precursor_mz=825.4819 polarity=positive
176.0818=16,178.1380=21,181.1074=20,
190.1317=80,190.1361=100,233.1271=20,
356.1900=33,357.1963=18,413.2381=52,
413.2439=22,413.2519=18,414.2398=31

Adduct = [2M+H]+
Neutral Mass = 412.2387
Formula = C22H29FN6O
Fragments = 176.0818 C9H10N3O+
Groups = tertiary amine, aniline nitrogen, urea, benzene ring, pyridine, piperazine, aryl fluoride
Name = 4-(2-fluorophenyl)-N-{[6-(4-methylpiperazin-1-yl)pyridin-3-yl]methyl}piperazine-1-carboxamide
Smiles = CN1CCN(c2ccc(CNC(=O)N3CCN(c4ccccc4F)CC3)cn2)CC1
Instrument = Bruker timsTOF Pro 2
Collision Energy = 60 eV
Ccs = 290.6
